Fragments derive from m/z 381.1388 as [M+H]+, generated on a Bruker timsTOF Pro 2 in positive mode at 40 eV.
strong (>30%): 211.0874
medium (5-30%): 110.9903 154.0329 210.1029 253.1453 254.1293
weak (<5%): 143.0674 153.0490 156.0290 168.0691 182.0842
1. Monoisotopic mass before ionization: 380.1307
2. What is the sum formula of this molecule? C20H20N4O2S
3. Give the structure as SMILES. O=C(NCCNC(=O)c1cc(C2CC2)nn1-c1ccccc1)c1cccs1
